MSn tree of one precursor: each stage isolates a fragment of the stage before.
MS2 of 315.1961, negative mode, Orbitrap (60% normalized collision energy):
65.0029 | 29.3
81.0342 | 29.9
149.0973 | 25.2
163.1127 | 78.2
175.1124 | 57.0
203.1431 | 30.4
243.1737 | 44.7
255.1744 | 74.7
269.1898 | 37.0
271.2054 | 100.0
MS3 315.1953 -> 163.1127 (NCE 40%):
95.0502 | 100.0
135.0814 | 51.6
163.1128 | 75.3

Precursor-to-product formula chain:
C20H27O3- -(C9H12O2)-> C11H15O-
Q: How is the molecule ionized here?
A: [M-H]-
Q: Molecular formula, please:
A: C20H28O3
Q: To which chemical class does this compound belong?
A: Prenol lipids / Diterpenoids
Q: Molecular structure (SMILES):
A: O=C(O)C1(C)CCCC2(C)C3=CC(=O)C(C)(C=C)CC3CCC12
